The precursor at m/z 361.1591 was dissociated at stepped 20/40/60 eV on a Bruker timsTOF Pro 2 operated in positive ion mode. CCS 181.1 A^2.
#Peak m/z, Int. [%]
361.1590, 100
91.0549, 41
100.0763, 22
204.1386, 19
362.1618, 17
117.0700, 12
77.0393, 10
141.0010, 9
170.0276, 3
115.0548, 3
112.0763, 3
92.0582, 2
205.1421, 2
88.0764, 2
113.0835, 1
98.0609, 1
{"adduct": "[M+H]+", "neutral_mass": "360.1508", "precursor_ion": "C19H25N2O3S+", "fragments": "204.1386 C13H18NO+; 100.0763 C5H10NO+; 91.0549 C7H7+", "diagnostic_ions": "100.0763 = methylene-morpholinium, 91.0549 = benzyl/tropylium, 77.0393 = phenyl", "formula": "C19H24N2O3S", "rdbe": "9", "groups": "tertiary amine; sulfonamide; benzene ring; morpholine", "smiles": "c1cccc(CC(CN2CCOCC2)NS(=O)(=O)c2ccccc2)c1", "name": "N-[1-(morpholin-4-yl)-3-phenylpropan-2-yl]benzenesulfonamide"}
